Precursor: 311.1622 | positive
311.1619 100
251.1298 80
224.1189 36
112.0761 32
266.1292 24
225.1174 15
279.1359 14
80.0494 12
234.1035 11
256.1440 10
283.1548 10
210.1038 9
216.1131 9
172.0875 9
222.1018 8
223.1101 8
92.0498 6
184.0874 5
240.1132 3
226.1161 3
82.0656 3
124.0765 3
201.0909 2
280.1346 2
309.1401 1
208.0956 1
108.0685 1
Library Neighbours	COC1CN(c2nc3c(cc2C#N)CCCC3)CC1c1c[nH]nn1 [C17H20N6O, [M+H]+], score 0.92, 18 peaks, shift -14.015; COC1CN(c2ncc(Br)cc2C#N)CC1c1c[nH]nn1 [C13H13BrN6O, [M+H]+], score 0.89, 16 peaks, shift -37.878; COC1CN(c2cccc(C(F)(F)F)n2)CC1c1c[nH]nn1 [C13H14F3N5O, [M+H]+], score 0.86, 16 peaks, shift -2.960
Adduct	[M+H]+
Candidate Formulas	C14H27ClO5 (+0.7 ppm), C16H18N6O (+2.3 ppm), C15H23ClN4O (-3.6 ppm), C12H24ClFN4O2 (-7.3 ppm), C9H23N6O4P (+9.9 ppm); 33 CHNOPSFCl formulas within 10 ppm
Formula	C16H18N6O
Fragments	279.1359 C15H15N6+; 224.1189 C14H14N3+; 80.0494 C5H6N+
Smiles	COC1CN(c2nc3c(cc2C#N)CCC3)CC1c1c[nH]nn1
Instrument	Bruker timsTOF Pro 2
Collision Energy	20 eV
Ccs	172.8
